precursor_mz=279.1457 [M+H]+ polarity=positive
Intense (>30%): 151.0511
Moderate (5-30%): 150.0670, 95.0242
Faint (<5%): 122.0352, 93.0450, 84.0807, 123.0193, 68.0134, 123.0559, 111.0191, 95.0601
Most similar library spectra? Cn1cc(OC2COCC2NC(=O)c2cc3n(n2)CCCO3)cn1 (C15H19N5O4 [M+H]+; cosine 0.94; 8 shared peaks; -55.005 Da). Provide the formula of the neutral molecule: C13H18N4O3. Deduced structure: CC1C(=O)NCCCN1C(=O)c1cc2n(n1)CCCO2. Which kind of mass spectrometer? Bruker timsTOF Pro 2. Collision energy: 60 eV. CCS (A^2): 161.6.
